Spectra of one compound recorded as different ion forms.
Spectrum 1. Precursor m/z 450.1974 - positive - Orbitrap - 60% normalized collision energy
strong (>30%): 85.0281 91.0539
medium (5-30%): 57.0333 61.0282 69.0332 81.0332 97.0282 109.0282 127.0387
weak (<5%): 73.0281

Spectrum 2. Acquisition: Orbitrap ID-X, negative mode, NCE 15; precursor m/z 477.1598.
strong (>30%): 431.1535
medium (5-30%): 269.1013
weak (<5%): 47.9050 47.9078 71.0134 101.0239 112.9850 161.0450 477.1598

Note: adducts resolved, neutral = 432.1636 from 450.1974 as [M+NH4]+; 432.1616 from 477.1598 as [M+HCOO]-.
1. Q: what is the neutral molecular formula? C19H28O11
2. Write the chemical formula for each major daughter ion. from the [M+HCOO]- precursor, 431.1535 C19H27O11-; 269.1013 C13H17O6-; 161.0450 C6H9O5-
3. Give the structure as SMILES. OCC1OC(OCC2OC(OCc3ccccc3)C(O)C(O)C2O)C(O)C(O)C1O
4. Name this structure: Benzyl gentiobioside
5. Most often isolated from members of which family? Rosaceae
